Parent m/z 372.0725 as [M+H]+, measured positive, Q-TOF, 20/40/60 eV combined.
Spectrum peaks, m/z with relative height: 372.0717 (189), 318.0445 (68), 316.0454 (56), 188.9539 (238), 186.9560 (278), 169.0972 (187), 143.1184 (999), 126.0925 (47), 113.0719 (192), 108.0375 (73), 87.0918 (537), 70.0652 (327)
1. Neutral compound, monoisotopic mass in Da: 371.0645
2. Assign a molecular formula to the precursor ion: C15H20BrFN3O2+
3. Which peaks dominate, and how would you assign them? 143.1184 C7H15N2O+, 87.0918 C4H11N2+, 70.0652 C4H8N+
4. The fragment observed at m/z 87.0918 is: C4H11N2+
5. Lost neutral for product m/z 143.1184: C8H5BrFNO
6. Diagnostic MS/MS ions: 70.0652 = pyrrolinium (proline/pyrrolidine immonium)
7. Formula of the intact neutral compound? C15H19BrFN3O2
8. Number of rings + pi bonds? 7
9. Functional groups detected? amide, urea, benzene ring, pyrrolidine, aryl fluoride, aryl bromide
10. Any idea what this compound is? 1-[(4-bromo-3-fluorophenyl)methyl]-3-(1-propanoylpyrrolidin-3-yl)urea
11. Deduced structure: CCC(=O)N1CCC(NC(=O)NCc2ccc(Br)c(F)c2)C1
